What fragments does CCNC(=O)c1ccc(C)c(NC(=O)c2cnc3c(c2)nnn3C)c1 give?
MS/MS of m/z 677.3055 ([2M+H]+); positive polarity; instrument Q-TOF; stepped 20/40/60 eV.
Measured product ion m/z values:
Major [> 30 %] | 294.0988 [C15H12N5O2+]	339.1568 [C17H19N6O2+]
Moderate [5–30 %] | 133.0404	266.0935
Minor [≤ 5 %] | 238.0978	311.1521
